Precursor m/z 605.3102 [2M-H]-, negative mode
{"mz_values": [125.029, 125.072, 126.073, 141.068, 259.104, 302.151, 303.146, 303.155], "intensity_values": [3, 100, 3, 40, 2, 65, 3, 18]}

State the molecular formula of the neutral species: C16H21N3O3. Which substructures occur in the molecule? amide, benzene ring. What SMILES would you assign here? CCCCC(=O)Nc1nonc1-c1ccc(OC(C)C)cc1. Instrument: Bruker timsTOF Pro 2. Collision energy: 60 eV. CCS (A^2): 245.1.
